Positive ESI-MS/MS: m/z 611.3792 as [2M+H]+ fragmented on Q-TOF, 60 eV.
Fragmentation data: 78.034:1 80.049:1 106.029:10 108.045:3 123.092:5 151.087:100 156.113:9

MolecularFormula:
C15H23N5O2
Annotated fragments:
156.113 C7H14N3O+, 151.087 C8H11N2O+, 123.092 C7H11N2+, 108.045 C6H6NO+, 106.029 C6H4NO+
Proposed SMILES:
CN(C)C(=O)c1ccc(CNc2nnc(CC(C)(C)C)o2)[nH]1
